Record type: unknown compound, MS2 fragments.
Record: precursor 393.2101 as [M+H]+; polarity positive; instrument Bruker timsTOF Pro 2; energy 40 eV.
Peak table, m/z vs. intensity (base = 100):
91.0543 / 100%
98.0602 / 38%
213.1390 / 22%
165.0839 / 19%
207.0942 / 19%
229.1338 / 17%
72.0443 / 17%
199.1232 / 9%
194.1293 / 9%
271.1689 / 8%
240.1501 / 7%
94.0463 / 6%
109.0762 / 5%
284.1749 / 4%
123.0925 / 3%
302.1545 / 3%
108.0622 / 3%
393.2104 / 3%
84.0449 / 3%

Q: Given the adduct [M+H]+, what is the neutral mass? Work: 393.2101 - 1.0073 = 392.2028 Da.
Considering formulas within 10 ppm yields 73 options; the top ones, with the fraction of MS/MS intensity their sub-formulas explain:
C13H26F2N10S -0.6 ppm, 97%
C20H26F2N4O2 +1.1 ppm, 100%
C15H24N10O3 -1.2 ppm, 97%
C20H29FN4OS -4.6 ppm, 100%
Tie-break: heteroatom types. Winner C20H26F2N4O2 (+1.1 ppm, RDBE 9); runner-up C20H29FN4OS needs more element kinds.
Product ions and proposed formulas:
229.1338 C14H17N2O+, loss of C6H10F2N2O
213.1390 C14H17N2+, loss of C6H10F2N2O2
207.0942 C8H13F2N2O2+, loss of C12H14N2
199.1232 C13H15N2+, loss of C7H12F2N2O2
194.1293 C10H16N3O+, loss of C10H11F2NO
165.0839 C6H11F2N2O+, loss of C14H16N2O
98.0602 C5H8NO+, loss of C15H19F2N3O
91.0543 C7H7+, loss of C13H20F2N4O2; benzyl/tropylium
72.0443 C3H6NO+, loss of C17H21F2N3O
Explained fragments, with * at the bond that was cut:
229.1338 *OCC(*)c1c(C)nn(Cc2ccccc2)c1C
213.1390 *CC(*)c1c(C)nn(Cc2ccccc2)c1C
207.0942 *C1COCCN1CC(=O)NCC(F)F
199.1232 *C(*)c1c(C)nn(Cc2ccccc2)c1C
The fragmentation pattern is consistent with Cc1nn(Cc2ccccc2)c(C)c1C1COCCN1CC(=O)NCC(F)F, formula C20H26F2N4O2.
